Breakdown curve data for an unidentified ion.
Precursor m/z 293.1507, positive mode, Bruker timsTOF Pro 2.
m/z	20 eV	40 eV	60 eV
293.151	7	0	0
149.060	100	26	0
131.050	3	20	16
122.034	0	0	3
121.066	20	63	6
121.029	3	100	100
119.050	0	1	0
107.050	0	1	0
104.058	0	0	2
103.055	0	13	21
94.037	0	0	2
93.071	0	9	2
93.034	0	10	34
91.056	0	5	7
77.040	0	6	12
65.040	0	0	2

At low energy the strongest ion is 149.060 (C9H9O2+), but at high energy 121.029 (C7H5O2+) outgrows it.
What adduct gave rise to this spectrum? [M+H]+
Formula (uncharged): C15H20N2O4
Which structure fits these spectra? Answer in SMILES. CCOc1ccccc1C(=O)N1CCOC(C(=O)NC)C1
